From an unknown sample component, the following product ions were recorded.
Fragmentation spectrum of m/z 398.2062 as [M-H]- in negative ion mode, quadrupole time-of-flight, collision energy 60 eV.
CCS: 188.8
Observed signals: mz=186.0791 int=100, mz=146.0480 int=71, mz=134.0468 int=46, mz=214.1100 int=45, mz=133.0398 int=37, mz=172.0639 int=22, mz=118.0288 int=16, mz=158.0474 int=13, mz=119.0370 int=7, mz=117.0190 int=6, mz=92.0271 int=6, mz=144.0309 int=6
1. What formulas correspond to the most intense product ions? 186.0791 C9H8N5-; 146.0480 C6H4N5-; 134.0468 C5H4N5-
2. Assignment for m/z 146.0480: C6H4N5-
3. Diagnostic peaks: 134.0468 = deprotonated adenine
4. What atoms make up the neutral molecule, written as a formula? C18H25N9O2
5. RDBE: 11
6. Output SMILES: OCC1(Cn2cnc3c(N4CCCC(c5nnn[nH]5)C4)ncnc32)CCOCC1
